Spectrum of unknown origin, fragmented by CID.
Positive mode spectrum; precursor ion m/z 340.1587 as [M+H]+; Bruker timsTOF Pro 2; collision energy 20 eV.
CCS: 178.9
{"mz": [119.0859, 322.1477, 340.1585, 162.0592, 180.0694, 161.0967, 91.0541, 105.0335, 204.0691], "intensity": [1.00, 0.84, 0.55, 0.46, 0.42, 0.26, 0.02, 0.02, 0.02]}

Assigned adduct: [M+H]+. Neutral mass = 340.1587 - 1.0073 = 339.1514 Da.
Elemental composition C17H25NO4S (+2.9 ppm, RDBE 6), picked from 42 formulas within 10 ppm.
Fragment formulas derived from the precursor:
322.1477 C17H24NO3S+, loss of water (H2O)
180.0694 C6H14NO3S+, loss of C11H12O
162.0592 C6H12NO2S+, loss of C11H14O2
161.0967 C11H13O+, loss of C6H13NO3S
119.0859 C9H11+, loss of C8H15NO4S
Matched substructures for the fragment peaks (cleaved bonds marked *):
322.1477 *C1(CNC(=O)CC(C)(C)c2ccccc2)CCS(=O)(=O)CC1
180.0694 *NCC1(O)CCS(=O)(=O)CC1
162.0592 *NCC1(*)CCS(=O)(=O)CC1
161.0967 *C(=O)CC(C)(C)c1ccccc1
Annotation: CC(C)(CC(=O)NCC1(O)CCS(=O)(=O)CC1)c1ccccc1, C17H25NO4S
